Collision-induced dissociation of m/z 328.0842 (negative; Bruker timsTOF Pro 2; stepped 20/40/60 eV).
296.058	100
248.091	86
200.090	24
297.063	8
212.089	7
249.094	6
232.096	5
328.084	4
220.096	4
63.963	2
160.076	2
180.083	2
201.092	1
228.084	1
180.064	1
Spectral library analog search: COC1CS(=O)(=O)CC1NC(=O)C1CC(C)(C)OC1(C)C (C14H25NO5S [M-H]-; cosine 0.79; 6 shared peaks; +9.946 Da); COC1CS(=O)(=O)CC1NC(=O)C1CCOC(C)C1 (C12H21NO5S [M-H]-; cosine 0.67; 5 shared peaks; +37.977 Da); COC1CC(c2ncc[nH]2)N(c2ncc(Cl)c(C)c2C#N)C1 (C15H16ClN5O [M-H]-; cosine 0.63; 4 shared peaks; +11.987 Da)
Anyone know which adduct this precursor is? [M-H]-
Neutral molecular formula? C12H18F3NO4S
Assign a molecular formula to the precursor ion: C12H17F3NO4S-
Give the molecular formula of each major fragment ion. 296.058 C11H13F3NO3S-
Resolved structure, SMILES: COC(=O)C1(CS(=O)(=O)NCC2CC(C(F)(F)F)C2)CC1
